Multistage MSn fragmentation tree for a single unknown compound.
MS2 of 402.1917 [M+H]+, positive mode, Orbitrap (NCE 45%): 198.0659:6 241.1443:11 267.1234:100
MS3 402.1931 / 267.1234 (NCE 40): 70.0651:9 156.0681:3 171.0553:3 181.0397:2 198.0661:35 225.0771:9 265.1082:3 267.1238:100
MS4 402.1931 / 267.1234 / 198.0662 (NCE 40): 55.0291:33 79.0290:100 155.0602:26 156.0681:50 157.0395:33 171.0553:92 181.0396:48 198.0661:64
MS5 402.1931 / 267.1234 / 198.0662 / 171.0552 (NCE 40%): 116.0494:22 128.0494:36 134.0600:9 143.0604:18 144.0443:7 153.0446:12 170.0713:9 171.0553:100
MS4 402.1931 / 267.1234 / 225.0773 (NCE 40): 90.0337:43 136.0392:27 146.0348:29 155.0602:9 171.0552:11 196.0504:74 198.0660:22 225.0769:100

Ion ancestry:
C23H24N5O2+, minus C8H9NO gives C15H15N4O+, minus C4H7N gives C11H8N3O+, minus CHN gives C10H7N2O+
C23H24N5O2+, minus C8H9NO gives C15H15N4O+, minus C3H6 gives C12H9N4O+
What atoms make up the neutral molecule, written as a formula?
C23H23N5O2
2D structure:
CC(=O)c1cccc(NC(=O)Nc2cccc(-c3ccc(N4CCCC4)nn3)c2)c1
Which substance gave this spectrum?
3-(3-ACETYLPHENYL)-1-{3-[6-(PYRROLIDIN-1-YL)PYRIDAZIN-3-YL]PHENYL}UREA
